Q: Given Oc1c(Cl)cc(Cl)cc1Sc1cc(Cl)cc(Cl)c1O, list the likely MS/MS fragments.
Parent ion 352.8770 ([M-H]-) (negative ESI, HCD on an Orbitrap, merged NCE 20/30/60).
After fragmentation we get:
352.875 <100> [C12H5Cl4O2S-]
160.956 <90> [C6H3Cl2O-]
191.920 <65> [C6H2Cl2OS-]
124.979 <11> [C6H2ClO-]
194.917 <6>
316.899 <4> [C12H4Cl3O2S-]
